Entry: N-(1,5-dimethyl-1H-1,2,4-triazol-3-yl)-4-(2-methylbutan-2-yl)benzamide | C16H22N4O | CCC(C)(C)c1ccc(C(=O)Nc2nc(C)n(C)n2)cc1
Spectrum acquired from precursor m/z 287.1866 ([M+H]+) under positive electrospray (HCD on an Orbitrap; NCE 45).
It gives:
|peak_mz|rel. int.|label|
|---:|---:|---:|
|269.1768|1.00|C16H21N4+|
|175.1121|0.88|C12H15O+|
|240.1375|0.48||
|146.0729|0.21|C10H10O+|
|139.0617|0.15|C5H7N4O+|
|239.1299|0.09|C14H15N4+|
|225.1142|0.09|C13H13N4+|
|287.1874|0.04|C16H23N4O+|
|118.0779|0.03|C9H10+|
|199.0983|0.03|C11H11N4+|
|257.1402|0.03|C14H17N4O+|
|258.1481|0.03|C14H18N4O+|
|254.1532|0.03|C15H18N4+|
|119.0857|0.02|C9H11+|
